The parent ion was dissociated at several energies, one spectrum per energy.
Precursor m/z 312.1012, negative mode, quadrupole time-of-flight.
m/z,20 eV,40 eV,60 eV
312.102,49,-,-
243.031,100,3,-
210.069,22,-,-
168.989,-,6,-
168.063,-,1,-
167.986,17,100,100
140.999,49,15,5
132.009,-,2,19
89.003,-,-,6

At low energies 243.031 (C10H10ClNO4-) dominates the spectrum; 167.986 (C7H3ClNO2-) does so at high energies.
Adduct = [M-H]-
Formula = C15H20ClNO4
Smiles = O(CCO)CC(=O)Nc1ccc(OC2CCCC2)c(Cl)c1
